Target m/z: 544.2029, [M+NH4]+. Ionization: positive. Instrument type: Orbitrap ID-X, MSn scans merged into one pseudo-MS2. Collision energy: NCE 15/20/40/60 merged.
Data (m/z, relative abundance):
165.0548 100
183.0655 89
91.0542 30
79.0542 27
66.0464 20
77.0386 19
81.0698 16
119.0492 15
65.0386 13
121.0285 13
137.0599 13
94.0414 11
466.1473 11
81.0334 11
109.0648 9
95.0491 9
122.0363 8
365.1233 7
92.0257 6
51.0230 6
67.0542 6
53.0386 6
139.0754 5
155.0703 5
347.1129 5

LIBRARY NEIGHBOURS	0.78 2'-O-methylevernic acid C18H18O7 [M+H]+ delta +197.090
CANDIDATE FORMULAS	C24H30O13 (+0.8 ppm), C36H27ClO2 (-1.7 ppm), C23H27N8O3PS (+5.0 ppm); 251 CHNOPSFCl formulas within 5 ppm
FORMULA	C24H30O13
PRECURSOR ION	C24H34NO13+
CLASS	Phenylpropanoids and polyketides > Tannins > Hydrolyzable tannins
NP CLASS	Terpenoids; Monoterpenoids
SMILES	O(C1OC(CO)C(O)C(O)C1O)C1OC=CC2C(OC(=O)c3ccc(OC)c(OC)c3)C3OC3(CO)C12
NAME	6-O-Veratroylcatalpol
REPORTED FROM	Veronica persica, Veronica kellereri, Veronica cymbalaria and 2 more
